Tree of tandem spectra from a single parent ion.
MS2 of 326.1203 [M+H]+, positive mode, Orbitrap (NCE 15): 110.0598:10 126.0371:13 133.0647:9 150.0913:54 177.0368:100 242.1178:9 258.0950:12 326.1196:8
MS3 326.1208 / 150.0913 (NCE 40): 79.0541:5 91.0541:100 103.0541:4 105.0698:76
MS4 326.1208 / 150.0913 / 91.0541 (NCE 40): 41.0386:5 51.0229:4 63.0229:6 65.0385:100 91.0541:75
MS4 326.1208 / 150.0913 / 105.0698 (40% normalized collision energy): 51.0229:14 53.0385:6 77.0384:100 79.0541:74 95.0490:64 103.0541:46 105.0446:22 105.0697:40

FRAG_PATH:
C19H20NO2S+, minus C10H8OS gives C9H12NO+, minus C2H5NO gives C7H7+
C19H20NO2S+, minus C10H8OS gives C9H12NO+, minus CH3NO gives C8H9+
Neutral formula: C19H19NO2S
Can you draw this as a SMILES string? O=C(CCc1ccccc1)NCC(c1ccco1)c1cccs1
